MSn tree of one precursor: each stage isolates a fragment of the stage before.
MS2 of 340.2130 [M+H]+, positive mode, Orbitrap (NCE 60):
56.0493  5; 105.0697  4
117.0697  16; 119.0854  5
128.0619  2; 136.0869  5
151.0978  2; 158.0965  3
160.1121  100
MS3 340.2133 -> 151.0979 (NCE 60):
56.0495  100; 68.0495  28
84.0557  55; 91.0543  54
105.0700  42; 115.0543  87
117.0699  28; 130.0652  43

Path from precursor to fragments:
C19H26N5O+ -(C12H15NO)-> C7H11N4+
{"formula": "C19H25N5O", "smiles": "Cc1nc2n(n1)CCCC2NC(=O)C(C)N1CCc2ccccc2C1"}
